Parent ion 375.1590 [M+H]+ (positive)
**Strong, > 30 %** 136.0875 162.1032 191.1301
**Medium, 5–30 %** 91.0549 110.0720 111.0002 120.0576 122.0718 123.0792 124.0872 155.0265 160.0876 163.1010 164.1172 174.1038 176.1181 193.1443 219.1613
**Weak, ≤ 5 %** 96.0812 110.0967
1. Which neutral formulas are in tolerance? C19H23ClN4O2 (+2.1 ppm), C13H25ClF2N4O4 (-4.1 ppm), C9H27ClN10S2 (-8.8 ppm), C10H24F2N8OS2 (+9.3 ppm); 102 CHNOPSFCl formulas within 10 ppm
2. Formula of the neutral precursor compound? C19H23ClN4O2
3. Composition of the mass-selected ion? C19H24ClN4O2+
4. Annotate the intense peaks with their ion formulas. 193.1443 C10H17N4+, 176.1181 C10H14N3+, 164.1172 C9H14N3+, 162.1032 C9H12N3+, 136.0875 C7H10N3+, 124.0872 C6H10N3+, 111.0002 C6H4Cl+, 91.0549 C7H7+
5. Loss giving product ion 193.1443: C9H7ClO2
6. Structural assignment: CC(Oc1ccccc1Cl)C(=O)N1CCCC(c2n[nH]c(C3CC3)n2)C1
7. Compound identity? 2-(2-chlorophenoxy)-1-[3-(5-cyclopropyl-1H-1,2,4-triazol-3-yl)piperidin-1-yl]propan-1-one
8. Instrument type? Bruker timsTOF Pro 2
9. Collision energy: 60 eV
10. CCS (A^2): 180.5
